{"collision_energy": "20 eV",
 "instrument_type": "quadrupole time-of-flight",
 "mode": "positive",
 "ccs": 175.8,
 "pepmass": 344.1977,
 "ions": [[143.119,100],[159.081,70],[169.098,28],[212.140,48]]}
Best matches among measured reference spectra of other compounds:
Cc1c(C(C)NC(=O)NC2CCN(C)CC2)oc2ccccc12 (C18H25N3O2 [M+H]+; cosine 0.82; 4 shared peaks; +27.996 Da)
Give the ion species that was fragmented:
[M+H]+
Molecular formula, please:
C19H25N3O3
RDBE:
9
Structure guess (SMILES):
Cc1c(C(C)NC(=O)N2CCN3CCOCC3C2)oc2ccccc12
